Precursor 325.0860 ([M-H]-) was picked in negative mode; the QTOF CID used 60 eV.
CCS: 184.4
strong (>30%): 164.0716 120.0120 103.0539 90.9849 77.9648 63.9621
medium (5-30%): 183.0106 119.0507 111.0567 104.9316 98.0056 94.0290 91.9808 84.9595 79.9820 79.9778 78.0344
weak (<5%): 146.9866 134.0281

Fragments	120.0120 C3H6NO2S-, 103.0539 C8H7-, 90.9849 C2H3O2S-, 77.9648 NO2S-, 63.9621 O2S-
Formula	C14H18N2O5S
Rdbe	7
Smiles	O=C(O)CC(NC(=O)CN1CCCS1(=O)=O)c1ccccc1
